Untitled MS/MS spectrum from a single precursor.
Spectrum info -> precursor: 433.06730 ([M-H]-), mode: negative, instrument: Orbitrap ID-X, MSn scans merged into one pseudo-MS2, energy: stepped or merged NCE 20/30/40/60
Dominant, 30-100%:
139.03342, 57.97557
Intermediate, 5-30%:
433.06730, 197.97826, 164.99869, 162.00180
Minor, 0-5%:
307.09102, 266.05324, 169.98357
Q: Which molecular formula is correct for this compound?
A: C18H19ClN6OS2
Q: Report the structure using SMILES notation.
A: Cc1cc(C)nc(SCc2nnc(SCC(=O)Nc3cccc(Cl)c3)n2C)n1
